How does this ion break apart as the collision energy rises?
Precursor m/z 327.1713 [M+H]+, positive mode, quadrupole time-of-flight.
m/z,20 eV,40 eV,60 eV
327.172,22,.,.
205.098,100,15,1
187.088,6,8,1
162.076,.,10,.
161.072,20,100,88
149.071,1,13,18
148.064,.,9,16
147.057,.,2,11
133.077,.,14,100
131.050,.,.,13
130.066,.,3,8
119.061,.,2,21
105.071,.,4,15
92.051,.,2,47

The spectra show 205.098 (C11H13N2O2+) as the strongest signal at low energy, with 133.077 (C8H9N2+) taking its place at high energy.
{"fragments": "205.098 C11H13N2O2+, 161.072 C9H9N2O+, 149.071 C8H9N2O+, 148.064 C8H8N2O+, 147.057 C8H7N2O+, 133.077 C8H9N2+, 131.050 C9H7O+, 119.061 C7H7N2+", "formula": "C19H22N2O3", "smiles": "Cc1ccc(OCC(O)Cn2c(=O)n(C)c3ccccc32)c(C)c1", "name": "1-[3-(2,4-dimethylphenoxy)-2-hydroxypropyl]-3-methyl-2,3-dihydro-1H-1,3-benzodiazol-2-one"}
